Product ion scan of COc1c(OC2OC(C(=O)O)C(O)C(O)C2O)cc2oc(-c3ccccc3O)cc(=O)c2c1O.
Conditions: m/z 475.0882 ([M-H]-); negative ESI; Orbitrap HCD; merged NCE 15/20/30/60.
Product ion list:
59.0137 7.8 <C2H3O2->; 71.0137 6.6 <C3H3O2->; 85.0294 13.8 <C4H5O2->; 95.0138 5.8 <C5H3O2->; 110.0010 13.6 <C5H2O3->; 113.0245 42.9 <C5H5O3->; 137.9959 6.9 <C6H2O4->; 165.9908 15.4; 175.0248 15.1 <C6H7O6->; 212.0474 4.5; 284.0313 40.9 <C15H8O6->; 299.0547 100.0 <C16H11O6->
